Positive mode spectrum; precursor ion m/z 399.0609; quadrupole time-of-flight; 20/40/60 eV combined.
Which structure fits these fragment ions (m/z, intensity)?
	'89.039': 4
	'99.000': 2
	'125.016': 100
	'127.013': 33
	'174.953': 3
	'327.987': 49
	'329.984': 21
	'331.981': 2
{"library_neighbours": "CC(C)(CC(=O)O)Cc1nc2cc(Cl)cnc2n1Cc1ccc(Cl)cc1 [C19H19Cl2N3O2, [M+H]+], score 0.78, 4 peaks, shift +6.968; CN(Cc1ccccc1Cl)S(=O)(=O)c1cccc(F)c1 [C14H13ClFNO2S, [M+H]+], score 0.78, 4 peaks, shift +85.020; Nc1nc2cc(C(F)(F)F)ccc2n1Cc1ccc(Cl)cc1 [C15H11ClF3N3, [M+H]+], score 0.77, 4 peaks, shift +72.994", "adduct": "[M+H]+", "candidate_formulas": "C18H7ClN10 (-1.9 ppm), C16H24Cl2O3S2 (-1.9 ppm), C17H19ClN2O3S2 (+2.7 ppm), C22H10F4O3 (-7.5 ppm); 253 CHNOPSFCl formulas within 10 ppm", "formula": "C17H19ClN2O3S2", "smiles": "CN(Cc1ccccc1Cl)C(=O)c1sccc1S(=O)(=O)N1CCCC1"}
